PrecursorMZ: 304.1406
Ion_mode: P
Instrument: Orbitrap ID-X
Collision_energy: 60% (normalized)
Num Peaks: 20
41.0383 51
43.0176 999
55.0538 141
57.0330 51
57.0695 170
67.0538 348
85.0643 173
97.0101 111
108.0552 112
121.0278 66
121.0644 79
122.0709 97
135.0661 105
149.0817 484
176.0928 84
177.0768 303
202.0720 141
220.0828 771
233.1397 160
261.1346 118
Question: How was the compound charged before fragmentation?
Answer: [M+H]+
Question: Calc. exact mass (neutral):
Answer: 303.1331
Question: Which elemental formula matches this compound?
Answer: C14H17N5O3
Question: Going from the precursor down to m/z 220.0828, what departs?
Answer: C5H8O
Question: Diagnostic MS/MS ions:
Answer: 57.0695 = butyl cation
Question: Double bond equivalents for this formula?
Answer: 9
Question: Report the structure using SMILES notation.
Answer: n1(C)c(=O)[nH]c(=O)c2c1nc1n(CC3CCCO3)c(C)cn21
